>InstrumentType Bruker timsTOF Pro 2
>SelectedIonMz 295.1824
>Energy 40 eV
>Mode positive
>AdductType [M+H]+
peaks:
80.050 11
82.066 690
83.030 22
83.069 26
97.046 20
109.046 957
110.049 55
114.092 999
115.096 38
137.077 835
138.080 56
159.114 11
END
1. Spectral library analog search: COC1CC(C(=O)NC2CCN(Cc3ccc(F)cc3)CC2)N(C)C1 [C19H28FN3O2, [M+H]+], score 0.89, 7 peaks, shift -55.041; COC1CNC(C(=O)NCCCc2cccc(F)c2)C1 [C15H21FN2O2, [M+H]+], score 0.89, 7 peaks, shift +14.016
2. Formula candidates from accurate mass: C16H23FN2O2 (+2.6 ppm), C9H20F2N8O (+7.9 ppm), C11H21F3N6 (-9.7 ppm); 14 CHNOPSFCl formulas within 10 ppm
3. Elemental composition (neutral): C16H23FN2O2
4. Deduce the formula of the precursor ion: C16H24FN2O2+
5. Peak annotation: 137.077 C9H10F+, 114.092 C6H12NO+, 109.046 C7H6F+, 82.066 C5H8N+
6. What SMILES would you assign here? COC1CC(C(=O)NC(C)(C)c2ccc(F)cc2)N(C)C1
